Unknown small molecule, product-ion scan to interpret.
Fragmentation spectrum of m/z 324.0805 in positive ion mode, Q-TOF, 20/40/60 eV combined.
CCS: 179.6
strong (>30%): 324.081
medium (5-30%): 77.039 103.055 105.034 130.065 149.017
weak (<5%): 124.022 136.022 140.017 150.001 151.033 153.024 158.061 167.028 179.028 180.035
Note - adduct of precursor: [M+H]+. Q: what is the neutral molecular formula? C17H13N3O2S. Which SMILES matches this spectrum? Cc1csc2c(=O)n(Cc3cc(-c4ccccc4)on3)cnc12.
